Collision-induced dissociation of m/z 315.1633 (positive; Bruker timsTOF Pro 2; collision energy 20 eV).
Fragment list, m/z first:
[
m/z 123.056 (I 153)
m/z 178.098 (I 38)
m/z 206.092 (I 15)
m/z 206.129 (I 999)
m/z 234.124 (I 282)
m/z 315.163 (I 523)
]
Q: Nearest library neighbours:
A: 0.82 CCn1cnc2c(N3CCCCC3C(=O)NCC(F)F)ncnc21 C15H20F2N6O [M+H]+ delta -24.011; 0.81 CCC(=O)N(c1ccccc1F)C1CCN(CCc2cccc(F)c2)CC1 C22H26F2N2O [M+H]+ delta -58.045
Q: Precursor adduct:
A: [M+H]+
Q: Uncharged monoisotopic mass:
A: 314.1554
Q: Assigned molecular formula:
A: C14H20F2N4O2
Q: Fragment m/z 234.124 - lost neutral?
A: C2H5F2N
Q: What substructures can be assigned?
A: amide, piperidine, pyrazole
Q: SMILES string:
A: c1cnn(CC)c1C(=O)N1CCCCC1C(=O)NCC(F)F
